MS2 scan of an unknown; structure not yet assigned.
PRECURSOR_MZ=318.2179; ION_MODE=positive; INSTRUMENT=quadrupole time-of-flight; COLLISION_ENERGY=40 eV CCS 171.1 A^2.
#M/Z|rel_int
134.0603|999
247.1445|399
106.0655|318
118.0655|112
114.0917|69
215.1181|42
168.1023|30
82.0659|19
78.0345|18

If [M+H]+ is correct, the neutral compound is 318.2179 - 1.0073 = 317.2106 Da.
12 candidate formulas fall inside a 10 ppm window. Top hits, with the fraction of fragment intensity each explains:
C18H27N3O2 +0.9 ppm, 99%
C11H27N9S -1.2 ppm, 38%
C8H25F2N9O2 +2.2 ppm, 23%
C13H28ClN7 +3.6 ppm, 72%
C18H27N3O2 explains the most fragment signal, so it is taken as the formula (+0.9 ppm, 7 rings plus double bonds).
Given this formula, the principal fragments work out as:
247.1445 C14H19N2O2+, loss of pyrrolidine (C4H9N)
134.0603 C8H8NO+, loss of C10H20N2O
118.0655 C8H8N+, loss of C10H20N2O2
114.0917 C6H12NO+, loss of C12H16N2O
106.0655 C7H8N+, loss of C11H20N2O2
Portions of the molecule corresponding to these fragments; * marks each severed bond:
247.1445 *CC1CC(OC)CN1C(=O)CCc1ccccn1
134.0603 *C(=O)CCc1ccccn1
114.0917 *CC1CC(OC)CN1*
106.0655 *CCc1ccccn1
Compound: COC1CC(CN2CCCC2)N(C(=O)CCc2ccccn2)C1; Formula: C18H27N3O2
